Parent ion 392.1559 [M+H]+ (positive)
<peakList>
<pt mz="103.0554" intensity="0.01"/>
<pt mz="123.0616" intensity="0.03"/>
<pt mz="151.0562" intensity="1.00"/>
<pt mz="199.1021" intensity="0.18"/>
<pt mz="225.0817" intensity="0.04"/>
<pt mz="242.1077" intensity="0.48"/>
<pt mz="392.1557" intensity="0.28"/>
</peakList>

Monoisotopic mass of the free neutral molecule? 391.1478
Deduce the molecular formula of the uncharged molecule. C18H22FN5O2S
What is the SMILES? C1COc2ccc(F)cc2C1NC(=O)N1CCN(c2nc(CC)ns2)CC1
Instrument: Bruker timsTOF Pro 2
Which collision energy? 20 eV
CCS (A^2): 185.0
